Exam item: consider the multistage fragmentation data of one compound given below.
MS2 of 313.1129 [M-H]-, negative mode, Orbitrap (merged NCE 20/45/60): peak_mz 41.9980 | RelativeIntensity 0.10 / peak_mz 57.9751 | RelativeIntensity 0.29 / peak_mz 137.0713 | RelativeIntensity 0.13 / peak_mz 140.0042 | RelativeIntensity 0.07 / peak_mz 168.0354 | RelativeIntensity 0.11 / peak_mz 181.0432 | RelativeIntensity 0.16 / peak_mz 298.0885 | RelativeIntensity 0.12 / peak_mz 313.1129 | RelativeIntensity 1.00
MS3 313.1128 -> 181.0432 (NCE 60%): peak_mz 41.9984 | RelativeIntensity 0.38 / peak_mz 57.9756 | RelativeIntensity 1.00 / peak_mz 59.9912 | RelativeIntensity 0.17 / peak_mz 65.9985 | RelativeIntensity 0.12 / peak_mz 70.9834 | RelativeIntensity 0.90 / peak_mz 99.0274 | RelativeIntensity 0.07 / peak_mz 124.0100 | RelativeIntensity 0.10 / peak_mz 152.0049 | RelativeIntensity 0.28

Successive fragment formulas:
C16H17N4OS- -(C8H8N2)-> C8H9N2OS-
formula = C16H18N4OS
smiles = CCCc1cc(=O)nc(SCc2nc3ccccc3n2C)[nH]1
